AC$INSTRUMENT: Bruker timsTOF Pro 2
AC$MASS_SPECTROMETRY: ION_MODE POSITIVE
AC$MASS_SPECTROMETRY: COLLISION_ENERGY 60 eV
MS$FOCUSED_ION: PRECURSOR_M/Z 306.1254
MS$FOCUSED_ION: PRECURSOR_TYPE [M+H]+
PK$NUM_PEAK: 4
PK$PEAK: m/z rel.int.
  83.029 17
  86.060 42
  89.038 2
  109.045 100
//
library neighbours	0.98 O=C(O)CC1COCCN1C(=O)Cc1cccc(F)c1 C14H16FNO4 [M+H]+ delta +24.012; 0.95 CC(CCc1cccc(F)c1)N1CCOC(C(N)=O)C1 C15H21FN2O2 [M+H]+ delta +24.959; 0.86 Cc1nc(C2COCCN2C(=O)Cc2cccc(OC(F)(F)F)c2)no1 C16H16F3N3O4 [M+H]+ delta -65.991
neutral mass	305.1176
formula	C15H16FN3O3
fragments	109.045 C7H6F+; 86.060 C4H8NO+
diagnostic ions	109.045 = fluorobenzyl
smiles	Cc1nc(C2COCCN2C(=O)Cc2ccccc2F)no1
